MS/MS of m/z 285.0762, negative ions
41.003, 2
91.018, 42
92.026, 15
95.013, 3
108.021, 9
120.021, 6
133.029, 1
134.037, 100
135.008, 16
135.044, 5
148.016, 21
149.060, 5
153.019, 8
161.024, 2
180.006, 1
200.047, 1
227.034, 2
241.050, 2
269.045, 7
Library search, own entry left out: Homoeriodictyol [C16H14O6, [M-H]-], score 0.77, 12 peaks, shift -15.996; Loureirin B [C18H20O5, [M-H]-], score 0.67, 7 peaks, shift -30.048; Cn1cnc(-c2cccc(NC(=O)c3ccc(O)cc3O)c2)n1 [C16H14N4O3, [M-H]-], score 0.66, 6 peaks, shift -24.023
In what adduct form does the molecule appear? [M-H]-
Q: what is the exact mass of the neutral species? 286.0841
Determine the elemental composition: C16H14O5
How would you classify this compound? Phenylpropanoids and polyketides / Linear 1,3-diarylpropanoids
Library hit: Homobutein
In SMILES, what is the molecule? C(=CC(=O)c1ccc(O)cc1O)c1ccc(O)c(OC)c1
Organism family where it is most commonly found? Fabaceae
MS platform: Orbitrap ID-X
Collision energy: NCE 60
